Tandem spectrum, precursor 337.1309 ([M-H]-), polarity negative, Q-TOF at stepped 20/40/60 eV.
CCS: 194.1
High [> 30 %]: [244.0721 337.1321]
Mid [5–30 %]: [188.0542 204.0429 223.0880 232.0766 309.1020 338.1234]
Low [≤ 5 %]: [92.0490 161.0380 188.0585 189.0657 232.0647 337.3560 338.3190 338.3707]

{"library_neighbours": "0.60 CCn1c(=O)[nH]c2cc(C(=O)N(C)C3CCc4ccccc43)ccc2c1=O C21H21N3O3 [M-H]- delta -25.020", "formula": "C18H18N4O3", "neutral_losses": "C2H4 (ethylene) to 309.1020", "rdbe": "12", "smiles": "C(C)n1c(=O)[nH]c2cc(C(=O)NCCc3ccncc3)ccc2c1=O"}
